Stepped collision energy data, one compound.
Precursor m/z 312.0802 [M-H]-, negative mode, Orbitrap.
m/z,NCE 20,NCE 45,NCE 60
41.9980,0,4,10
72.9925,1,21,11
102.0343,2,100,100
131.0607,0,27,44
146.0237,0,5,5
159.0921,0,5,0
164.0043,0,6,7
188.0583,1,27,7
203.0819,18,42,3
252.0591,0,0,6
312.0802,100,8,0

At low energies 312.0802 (C16H14N3O2S-) dominates the spectrum; 102.0343 (C7H4N-) does so at high energies.
FORMULA	C16H15N3O2S
SMILES	CN(C)c1ccc(C(=O)Nc2cc(-c3cccs3)no2)cc1
NAME	4-(DIMETHYLAMINO)-N-[3-(THIOPHEN-2-YL)-1,2-OXAZOL-5-YL]BENZAMIDE
